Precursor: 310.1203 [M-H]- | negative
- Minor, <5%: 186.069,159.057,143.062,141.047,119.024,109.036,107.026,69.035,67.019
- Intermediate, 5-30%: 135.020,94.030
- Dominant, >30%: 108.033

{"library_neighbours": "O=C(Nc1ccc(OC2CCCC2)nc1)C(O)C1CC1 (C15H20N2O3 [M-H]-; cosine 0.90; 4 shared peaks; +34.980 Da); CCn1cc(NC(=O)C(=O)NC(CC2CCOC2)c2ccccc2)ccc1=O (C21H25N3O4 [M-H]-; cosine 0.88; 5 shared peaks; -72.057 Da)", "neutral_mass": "311.1270", "candidate_formulas": "C14H18FN3O4 (-1.8 ppm), C17H17N3O3 (+1.9 ppm), C9H21N5O5S (+4.0 ppm); 37 CHNOPSFCl formulas within 10 ppm", "formula": "C17H17N3O3", "groups": "amide; pyridine", "smiles": "O=C(Nc1ccc(Oc2cccnc2)nc1)C1C2CCCOC21", "instrument": "Bruker timsTOF Pro 2", "collision_energy": "60 eV", "ccs": "183.4"}
